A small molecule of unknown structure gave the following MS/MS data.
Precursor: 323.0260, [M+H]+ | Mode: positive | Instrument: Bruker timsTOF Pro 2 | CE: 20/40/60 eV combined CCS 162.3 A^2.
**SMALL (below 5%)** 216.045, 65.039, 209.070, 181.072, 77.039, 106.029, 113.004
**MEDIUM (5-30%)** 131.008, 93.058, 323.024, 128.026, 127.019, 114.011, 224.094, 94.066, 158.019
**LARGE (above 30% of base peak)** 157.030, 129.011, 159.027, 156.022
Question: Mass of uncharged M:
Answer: 322.0179
Question: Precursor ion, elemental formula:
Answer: C14H12ClN2O3S+
Question: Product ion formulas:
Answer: 156.022 C7H7ClNO+, 128.026 C6H7ClN+, 114.011 C5H5ClN+, 94.066 C6H8N+, 93.058 C6H7N+
Question: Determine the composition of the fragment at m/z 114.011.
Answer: C5H5ClN+
Question: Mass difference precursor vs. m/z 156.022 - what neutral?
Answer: C7H5NO2S
Question: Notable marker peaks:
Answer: 77.039 = phenyl
Question: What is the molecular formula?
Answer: C14H11ClN2O3S
Question: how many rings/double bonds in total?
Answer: 10
Question: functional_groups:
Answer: methoxy; aniline nitrogen; nitrile; sulfonamide; benzene ring; aryl chloride
Question: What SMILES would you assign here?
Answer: COc1ccc(Cl)c(NS(=O)(=O)c2ccccc2C#N)c1
